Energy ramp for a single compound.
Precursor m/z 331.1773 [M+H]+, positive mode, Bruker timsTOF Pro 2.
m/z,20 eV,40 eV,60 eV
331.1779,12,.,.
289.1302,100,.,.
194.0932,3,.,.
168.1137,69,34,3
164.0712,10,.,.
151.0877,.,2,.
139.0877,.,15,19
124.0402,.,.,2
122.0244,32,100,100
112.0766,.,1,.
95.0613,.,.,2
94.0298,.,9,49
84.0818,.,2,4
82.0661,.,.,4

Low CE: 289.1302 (C14H17N4O3+) most intense. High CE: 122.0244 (C6H4NO2+) most intense.
1. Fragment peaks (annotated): 289.1302 C14H17N4O3+; 168.1137 C8H14N3O+; 139.0877 C7H11N2O+; 122.0244 C6H4NO2+; 94.0298 C5H4NO+
2. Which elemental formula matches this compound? C17H22N4O3
3. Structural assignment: Cc1noc(C2CCCN(C(=O)c3ccc(OC(C)C)nc3)C2)n1
4. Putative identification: 5-[3-(3-methyl-1,2,4-oxadiazol-5-yl)piperidine-1-carbonyl]-2-(propan-2-yloxy)pyridine
